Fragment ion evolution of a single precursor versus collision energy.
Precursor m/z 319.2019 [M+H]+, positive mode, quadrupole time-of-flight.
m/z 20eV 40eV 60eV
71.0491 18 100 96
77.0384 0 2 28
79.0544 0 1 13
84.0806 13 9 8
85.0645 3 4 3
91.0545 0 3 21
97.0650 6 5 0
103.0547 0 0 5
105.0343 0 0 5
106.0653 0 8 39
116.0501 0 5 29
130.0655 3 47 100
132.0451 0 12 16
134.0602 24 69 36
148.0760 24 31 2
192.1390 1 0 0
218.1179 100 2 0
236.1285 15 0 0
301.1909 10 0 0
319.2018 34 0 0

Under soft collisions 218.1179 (C13H16NO2+) leads; under hard collisions 130.0655 (C9H8N+) leads.
Neutral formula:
C18H26N2O3
Assigned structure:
O=C(c1ccccc1NCCC1CCCO1)N1CCCC1CO
